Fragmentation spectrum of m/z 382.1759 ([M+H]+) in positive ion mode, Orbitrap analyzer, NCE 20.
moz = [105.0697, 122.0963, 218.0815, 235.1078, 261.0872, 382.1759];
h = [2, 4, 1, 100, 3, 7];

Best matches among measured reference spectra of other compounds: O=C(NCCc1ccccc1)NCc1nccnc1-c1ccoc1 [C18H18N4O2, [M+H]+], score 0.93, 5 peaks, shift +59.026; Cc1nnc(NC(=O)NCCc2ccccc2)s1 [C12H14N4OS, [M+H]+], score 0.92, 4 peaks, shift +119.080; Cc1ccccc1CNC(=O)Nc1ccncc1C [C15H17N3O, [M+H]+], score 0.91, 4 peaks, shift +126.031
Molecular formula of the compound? C21H23N3O4
Annotate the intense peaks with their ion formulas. 235.1078 C12H15N2O3+, 122.0963 C8H12N+
In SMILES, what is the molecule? O=C(NCCc1ccccc1)NCC1CC(=O)N(c2ccc3c(c2)OCO3)C1
